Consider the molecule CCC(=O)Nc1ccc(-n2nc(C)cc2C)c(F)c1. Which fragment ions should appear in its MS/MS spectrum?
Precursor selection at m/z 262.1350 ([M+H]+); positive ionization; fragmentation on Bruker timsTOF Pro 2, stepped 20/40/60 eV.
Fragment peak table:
big peaks (> 30 %): 262.1369 | mid-size peaks (5–30 %): 145.0768,150.0596,165.0805,166.0780,206.1097 | small peaks (≤ 5 %): 125.0523
